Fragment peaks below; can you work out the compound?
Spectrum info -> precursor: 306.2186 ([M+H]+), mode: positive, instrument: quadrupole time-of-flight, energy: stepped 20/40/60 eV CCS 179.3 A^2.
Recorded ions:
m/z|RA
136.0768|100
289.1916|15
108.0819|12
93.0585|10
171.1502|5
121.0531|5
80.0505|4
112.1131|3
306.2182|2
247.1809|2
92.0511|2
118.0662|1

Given [M+H]+, one obtains M = 306.2186 - 1.0073 = 305.2113 Da.
Mass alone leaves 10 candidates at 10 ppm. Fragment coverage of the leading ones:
C10H27N9S +1.0 ppm, 31%
C17H27N3O2 +3.3 ppm, 100%
C12H28ClN7 +6.1 ppm, 82%
C10H24FN9O +8.3 ppm, 36%
Final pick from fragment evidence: C17H27N3O2, at +3.3 ppm, RDBE 6.
Product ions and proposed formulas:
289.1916 C17H25N2O2+, loss of ammonia (H3N)
171.1502 C9H19N2O+, loss of C8H9NO
136.0768 C8H10NO+, loss of C9H18N2O
121.0531 C7H7NO+, loss of C10H21N2O
108.0819 C7H10N+, loss of C10H18N2O2
93.0585 C6H7N+, loss of C11H21N2O2
80.0505 C5H6N+, loss of C12H22N2O2
Parts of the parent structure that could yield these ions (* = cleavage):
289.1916 *C(=O)CC(NC(=O)c1cc[nH]c1C(C)C)C1CCCCC1
171.1502 *NC(CC(N)=O)C1CCCCC1
136.0768 *C(=O)c1cc[nH]c1C(C)C
108.0819 *c1cc[nH]c1C(C)C
Verdict: CC(C)c1[nH]ccc1C(=O)NC(CC(N)=O)C1CCCCC1 (formula C17H27N3O2).
